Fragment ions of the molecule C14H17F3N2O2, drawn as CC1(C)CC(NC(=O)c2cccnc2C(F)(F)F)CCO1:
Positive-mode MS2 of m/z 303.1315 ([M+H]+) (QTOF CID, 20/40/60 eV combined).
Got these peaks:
# s (>30%)
174.017, 95.086, 146.022, 303.132, 113.096, 247.069, 191.043
# m (5-30%)
131.024, 217.058, 96.024, 171.037, 151.031, 103.029, 229.058
